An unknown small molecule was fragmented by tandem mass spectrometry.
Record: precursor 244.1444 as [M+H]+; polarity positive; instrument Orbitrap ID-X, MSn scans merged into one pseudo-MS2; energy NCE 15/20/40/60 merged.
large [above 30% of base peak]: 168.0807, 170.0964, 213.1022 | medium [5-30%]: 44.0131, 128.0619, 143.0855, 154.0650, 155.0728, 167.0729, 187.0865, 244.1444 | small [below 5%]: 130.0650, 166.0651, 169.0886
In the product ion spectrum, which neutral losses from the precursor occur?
CH5N (methylamine) to 213.1022
Elemental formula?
C14H17N3O
Please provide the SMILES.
C1c2c([nH]c3ccc(C(N)=O)cc23)CCC1NC
What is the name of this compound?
Frovatriptan
